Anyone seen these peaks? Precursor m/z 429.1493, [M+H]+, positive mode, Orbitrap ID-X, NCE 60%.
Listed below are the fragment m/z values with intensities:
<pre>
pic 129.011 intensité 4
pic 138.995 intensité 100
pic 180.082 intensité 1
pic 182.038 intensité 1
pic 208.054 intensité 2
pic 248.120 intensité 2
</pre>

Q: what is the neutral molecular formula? C25H21ClN4O
Detected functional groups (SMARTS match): amide; benzene ring; piperazine; aryl chloride
Propose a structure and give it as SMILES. O=C(c1ccc(Cl)cc1)N1CCN(c2ccc(-c3ccc4ccccc4c3)nn2)CC1
